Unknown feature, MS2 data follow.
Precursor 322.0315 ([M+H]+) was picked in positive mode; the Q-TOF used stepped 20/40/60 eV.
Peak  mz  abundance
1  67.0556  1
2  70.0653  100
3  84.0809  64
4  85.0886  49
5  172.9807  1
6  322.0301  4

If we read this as [M+H]+, the neutral should be 322.0315 - 1.0073 = 321.0242 Da.
86 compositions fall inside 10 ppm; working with C12H13ClFNO4S (+1.4 ppm; RDBE 6).
The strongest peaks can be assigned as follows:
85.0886 C5H11N+, loss of C7H3ClFO4S
84.0809 C5H10N+, loss of C7H4ClFO4S
70.0653 C4H8N+, loss of C8H6ClFO4S
Interpreted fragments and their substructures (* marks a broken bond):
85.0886 *N(CC)C1CC1
84.0809 *N(CC)C1CC1
70.0653 *CN(*)C1CC1
Result: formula C12H13ClFNO4S, SMILES CCN(C1CC1)S(=O)(=O)c1cc(F)c(Cl)c(C(=O)O)c1
